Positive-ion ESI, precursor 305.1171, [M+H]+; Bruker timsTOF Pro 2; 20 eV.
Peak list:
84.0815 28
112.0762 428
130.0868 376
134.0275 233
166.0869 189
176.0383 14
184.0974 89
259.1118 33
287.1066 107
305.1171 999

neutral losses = H2O (water) to 287.1066
formula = C12H20N2O5S
smiles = O=C(O)C1CCCN(C(=O)CCN2CCCS2(=O)=O)C1
name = 1-[3-(1,1-dioxo-1lambda6,2-thiazolidin-2-yl)propanoyl]piperidine-3-carboxylic acid
